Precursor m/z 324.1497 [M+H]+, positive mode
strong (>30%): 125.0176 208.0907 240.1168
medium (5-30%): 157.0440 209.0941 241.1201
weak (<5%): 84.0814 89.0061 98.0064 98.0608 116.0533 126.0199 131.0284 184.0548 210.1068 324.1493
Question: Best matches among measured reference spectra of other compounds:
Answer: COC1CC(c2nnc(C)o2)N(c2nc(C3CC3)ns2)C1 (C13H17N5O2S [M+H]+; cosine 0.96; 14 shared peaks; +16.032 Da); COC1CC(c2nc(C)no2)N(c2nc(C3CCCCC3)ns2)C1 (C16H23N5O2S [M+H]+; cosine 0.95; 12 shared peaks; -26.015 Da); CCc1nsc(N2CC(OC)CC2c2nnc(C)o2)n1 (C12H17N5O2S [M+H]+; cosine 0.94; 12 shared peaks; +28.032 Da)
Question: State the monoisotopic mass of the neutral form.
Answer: 323.1416
Question: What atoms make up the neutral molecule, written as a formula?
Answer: C14H21N5O2S
Question: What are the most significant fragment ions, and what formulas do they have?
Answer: 240.1168 C11H18N3OS+, 208.0907 C10H14N3S+, 125.0176 C5H5N2S+, 98.0608 C5H8NO+
Question: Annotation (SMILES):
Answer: COC1CC(c2nnc(C)o2)N(c2nc(C(C)(C)C)ns2)C1
Question: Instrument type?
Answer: Bruker timsTOF Pro 2
Question: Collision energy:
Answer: 40 eV
Question: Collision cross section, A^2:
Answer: 174.4
